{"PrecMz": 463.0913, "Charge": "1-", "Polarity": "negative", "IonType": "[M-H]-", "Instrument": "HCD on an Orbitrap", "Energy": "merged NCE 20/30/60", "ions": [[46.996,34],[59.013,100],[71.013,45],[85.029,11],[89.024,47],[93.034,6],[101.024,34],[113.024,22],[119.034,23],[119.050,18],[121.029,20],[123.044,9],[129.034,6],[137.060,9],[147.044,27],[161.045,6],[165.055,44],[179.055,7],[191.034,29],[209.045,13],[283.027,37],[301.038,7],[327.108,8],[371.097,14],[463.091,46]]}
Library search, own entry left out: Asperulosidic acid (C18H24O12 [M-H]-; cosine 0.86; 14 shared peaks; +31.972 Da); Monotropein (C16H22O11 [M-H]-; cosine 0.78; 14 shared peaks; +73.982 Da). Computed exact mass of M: 464.0988. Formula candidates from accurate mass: C18H24O12S (-0.6 ppm), C13H24F4O11S (+2.2 ppm), C21H24Cl2F2O5 (+3.6 ppm), C14H17F5N4O8 (+4.1 ppm), C16H23F3O10S (+4.7 ppm); 203 CHNOPSFCl formulas within 5 ppm. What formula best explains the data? C18H24O12S. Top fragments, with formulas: 283.027 C12H11O6S-, 165.055 C9H9O3-, 89.024 C3H5O3-, 71.013 C3H3O2-, 59.013 C2H3O2-. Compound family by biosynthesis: Terpenoids; Monoterpenoids. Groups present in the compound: carboxylic acid; alcohol; thioether; glycoside. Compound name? paederosidic acid. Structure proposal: CSC(=O)OCC1=CC(O)C2C(C(=O)O)=COC(OC3OC(CO)C(O)C(O)C3O)C12. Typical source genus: Paederia.
